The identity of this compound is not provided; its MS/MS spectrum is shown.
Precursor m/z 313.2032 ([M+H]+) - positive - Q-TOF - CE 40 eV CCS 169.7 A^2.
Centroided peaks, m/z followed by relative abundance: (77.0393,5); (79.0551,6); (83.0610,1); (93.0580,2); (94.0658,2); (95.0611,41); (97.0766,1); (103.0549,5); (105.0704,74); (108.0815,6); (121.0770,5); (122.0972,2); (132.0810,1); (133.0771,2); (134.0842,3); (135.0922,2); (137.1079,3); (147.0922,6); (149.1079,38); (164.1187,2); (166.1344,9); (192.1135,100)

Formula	C18H24N4O
Smiles	CC(NC(=O)N1CCC(Cc2cnn(C)c2)C1)c1ccccc1
